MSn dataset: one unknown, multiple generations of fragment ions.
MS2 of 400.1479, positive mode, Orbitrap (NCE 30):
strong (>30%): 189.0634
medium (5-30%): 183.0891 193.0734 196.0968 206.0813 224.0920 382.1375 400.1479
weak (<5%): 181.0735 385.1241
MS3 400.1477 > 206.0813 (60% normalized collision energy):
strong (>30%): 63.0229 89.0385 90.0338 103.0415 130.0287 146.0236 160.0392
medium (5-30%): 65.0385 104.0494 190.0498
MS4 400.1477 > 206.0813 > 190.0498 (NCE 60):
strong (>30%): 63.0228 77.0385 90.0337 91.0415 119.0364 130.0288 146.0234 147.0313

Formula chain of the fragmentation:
C18H21F3N3O4+ -(C7H9F3N2O)-> C11H12NO3+ -(CH4)-> C10H8NO3+
1. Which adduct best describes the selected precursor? [M+H]+
2. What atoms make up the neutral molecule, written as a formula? C18H20F3N3O4
3. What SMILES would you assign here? COc1cc(NC(=O)Cn2nc(C(F)(F)F)c3c2CCC3)cc(OC)c1OC
